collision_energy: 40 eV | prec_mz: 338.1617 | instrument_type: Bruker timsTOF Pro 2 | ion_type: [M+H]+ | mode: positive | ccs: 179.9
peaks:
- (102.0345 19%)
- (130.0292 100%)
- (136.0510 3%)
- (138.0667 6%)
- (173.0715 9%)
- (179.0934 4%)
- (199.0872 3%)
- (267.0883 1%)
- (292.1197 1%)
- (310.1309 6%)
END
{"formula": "C18H19N5O2", "smiles": "CCOc1ccnc(N2CCN(C(=O)c3cccc(C#N)c3)CC2)n1"}
